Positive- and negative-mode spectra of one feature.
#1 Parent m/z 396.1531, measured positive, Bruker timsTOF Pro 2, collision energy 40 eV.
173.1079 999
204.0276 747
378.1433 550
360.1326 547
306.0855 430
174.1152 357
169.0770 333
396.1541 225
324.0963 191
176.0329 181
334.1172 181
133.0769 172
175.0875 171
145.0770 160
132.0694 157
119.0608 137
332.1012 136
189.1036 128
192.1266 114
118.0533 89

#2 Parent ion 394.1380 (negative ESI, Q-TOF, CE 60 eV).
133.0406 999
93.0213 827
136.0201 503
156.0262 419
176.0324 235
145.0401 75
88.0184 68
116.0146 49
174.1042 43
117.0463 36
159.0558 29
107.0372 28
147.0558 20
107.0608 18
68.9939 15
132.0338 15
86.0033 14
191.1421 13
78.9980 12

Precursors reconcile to 395.1458 from 396.1531 as [M+H]+; 395.1453 from 394.1380 as [M-H]-.
Q: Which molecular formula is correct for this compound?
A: C19H20F3N3O3
Q: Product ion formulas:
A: from the [M+H]+ precursor, 378.1433 C19H19F3N3O2+, 360.1326 C19H17F3N3O+, 306.0855 C15H11F3N3O+, 204.0276 C8H5F3NO2+, 174.1152 C11H14N2+
Q: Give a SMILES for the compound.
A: O=C(Nc1ccccc1N1CCC(O)CC1)c1ccnc(OCC(F)(F)F)c1
